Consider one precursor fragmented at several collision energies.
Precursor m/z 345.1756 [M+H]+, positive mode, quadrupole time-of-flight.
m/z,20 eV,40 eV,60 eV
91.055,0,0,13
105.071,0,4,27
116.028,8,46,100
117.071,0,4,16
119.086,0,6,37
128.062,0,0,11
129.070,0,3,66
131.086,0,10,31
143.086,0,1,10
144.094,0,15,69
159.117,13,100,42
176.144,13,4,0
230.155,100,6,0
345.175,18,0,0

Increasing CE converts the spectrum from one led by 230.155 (C15H20NO+) to one led by 116.028 (C3H6N3S+).
1. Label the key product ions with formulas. 230.155 C15H20NO+; 176.144 C12H18N+; 159.117 C12H15+; 144.094 C11H12+; 143.086 C11H11+; 131.086 C10H11+; 129.070 C10H9+; 128.062 C10H8+
2. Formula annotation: C18H24N4OS
3. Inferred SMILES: Cc1cc(C)cc(C2CCCN2C(=O)CCSc2nnc(C)[nH]2)c1
